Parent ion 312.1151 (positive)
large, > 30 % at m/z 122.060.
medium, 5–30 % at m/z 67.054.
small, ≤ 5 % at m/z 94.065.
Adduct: [M+H]+
Neutral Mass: 311.1070
Formula: C17H14FN3O2
Smiles: O=c1ccc(-c2ccccc2F)nn1Cc1ncc(C2CC2)o1
Instrument: Orbitrap ID-X
Collision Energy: NCE 30
